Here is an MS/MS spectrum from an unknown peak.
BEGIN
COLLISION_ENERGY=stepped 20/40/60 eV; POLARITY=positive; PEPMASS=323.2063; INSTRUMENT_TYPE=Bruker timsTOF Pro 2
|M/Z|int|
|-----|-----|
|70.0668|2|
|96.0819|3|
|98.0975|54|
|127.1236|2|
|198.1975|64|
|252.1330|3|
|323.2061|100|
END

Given [M+H]+, one obtains M = 323.2063 - 1.0073 = 322.1990 Da.
Of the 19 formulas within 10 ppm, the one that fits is C14H25F3N4O (+3.0 ppm, RDBE 3).
Fragment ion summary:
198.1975 C11H24N3+, loss of C3H2F3NO
98.0975 C6H12N+, loss of C8H14F3N3O
96.0819 C6H10N+, loss of C8H16F3N3O
Candidate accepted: CN1CCC(N2CCC(N(C)C(=O)NCC(F)(F)F)C2)CC1, C14H25F3N4O.
